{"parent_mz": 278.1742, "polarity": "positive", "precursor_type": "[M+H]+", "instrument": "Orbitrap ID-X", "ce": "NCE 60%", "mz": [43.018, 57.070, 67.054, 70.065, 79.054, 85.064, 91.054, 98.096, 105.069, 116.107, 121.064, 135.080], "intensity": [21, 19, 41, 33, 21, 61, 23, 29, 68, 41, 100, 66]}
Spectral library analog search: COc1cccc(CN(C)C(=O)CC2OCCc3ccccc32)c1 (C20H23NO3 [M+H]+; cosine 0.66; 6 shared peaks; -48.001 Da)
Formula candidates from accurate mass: C10H24N5O2P (+0.6 ppm), C14H25F2NS (-2.4 ppm), C9H20FN7O2 (+2.4 ppm), C16H23NO3 (-3.1 ppm); 5 CHNOPSFCl formulas within 5 ppm
Which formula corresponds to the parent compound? C16H23NO3
Which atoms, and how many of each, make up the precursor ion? C16H24NO3+
Which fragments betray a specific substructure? 91.054 = benzyl/tropylium, 57.070 = butyl cation
Connectivity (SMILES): COc1cccc(CCC(=O)N(C)CC2CCCO2)c1
